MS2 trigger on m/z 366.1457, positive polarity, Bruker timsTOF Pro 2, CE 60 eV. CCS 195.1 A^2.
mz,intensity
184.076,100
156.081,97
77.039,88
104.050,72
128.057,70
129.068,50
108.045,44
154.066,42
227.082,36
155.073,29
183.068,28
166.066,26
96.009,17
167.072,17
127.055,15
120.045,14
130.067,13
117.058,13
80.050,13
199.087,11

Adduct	[M+H]+
Formula	C20H19N3O4
Smiles	C1(c2ocnc2C(=O)NCc2ccc(Oc3ccccc3)nc2)CCCO1
Name	5-(oxolan-2-yl)-N-[(6-phenoxypyridin-3-yl)methyl]-1,3-oxazole-4-carboxamide
